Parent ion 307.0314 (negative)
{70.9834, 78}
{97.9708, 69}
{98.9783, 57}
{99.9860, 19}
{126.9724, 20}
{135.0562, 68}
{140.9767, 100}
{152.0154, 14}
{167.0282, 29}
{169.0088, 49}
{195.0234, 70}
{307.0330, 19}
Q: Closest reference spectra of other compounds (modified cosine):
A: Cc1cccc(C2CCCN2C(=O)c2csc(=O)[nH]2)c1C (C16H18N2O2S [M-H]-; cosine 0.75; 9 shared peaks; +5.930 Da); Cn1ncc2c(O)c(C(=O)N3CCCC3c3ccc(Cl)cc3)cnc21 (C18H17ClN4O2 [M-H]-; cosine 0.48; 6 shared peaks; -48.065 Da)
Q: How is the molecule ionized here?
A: [M-H]-
Q: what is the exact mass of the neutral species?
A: 308.0386
Q: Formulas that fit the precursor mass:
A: C14H13ClN2O2S (+0.2 ppm), C9H7F3N4O5 (+5.9 ppm), C10H19Cl2FO3S (-9.5 ppm); 84 CHNOPSFCl formulas within 10 ppm
Q: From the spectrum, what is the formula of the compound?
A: C14H13ClN2O2S
Q: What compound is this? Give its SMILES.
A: O=C(c1csc(=O)[nH]1)N1CCCC1c1ccccc1Cl
Q: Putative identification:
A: 4-[2-(2-chlorophenyl)pyrrolidine-1-carbonyl]-2,3-dihydro-1,3-thiazol-2-one
Q: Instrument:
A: Bruker timsTOF Pro 2
Q: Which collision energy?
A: 40 eV
Q: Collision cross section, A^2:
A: 171.9
